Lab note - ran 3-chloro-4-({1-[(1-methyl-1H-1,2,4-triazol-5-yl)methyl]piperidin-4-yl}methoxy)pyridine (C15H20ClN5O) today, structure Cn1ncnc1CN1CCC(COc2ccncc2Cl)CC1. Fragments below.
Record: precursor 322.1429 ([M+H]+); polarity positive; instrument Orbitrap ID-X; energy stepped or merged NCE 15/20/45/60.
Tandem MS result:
+++ [> 30 %]: 193.145
++ [5–30 %]: 96.056,110.096,114.066,239.095,252.062,322.141
+ [≤ 5 %]: 82.065
